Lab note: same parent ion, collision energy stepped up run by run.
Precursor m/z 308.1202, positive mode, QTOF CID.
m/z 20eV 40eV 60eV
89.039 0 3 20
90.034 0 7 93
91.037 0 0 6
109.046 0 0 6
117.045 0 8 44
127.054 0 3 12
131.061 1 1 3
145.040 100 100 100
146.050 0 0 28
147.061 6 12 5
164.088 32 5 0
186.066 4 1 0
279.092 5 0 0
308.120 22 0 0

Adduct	[M+H-H2O]+
Fragments	164.088 C10H11FN+; 147.061 C10H8F+; 145.040 C8H5N2O+; 127.054 C10H7+; 117.045 C7H5N2+; 89.039 C7H5+
Formula	C18H16FN3O2
Smiles	O=C(c1n[nH]c2ccccc12)N1CC(O)CC1c1ccc(F)cc1
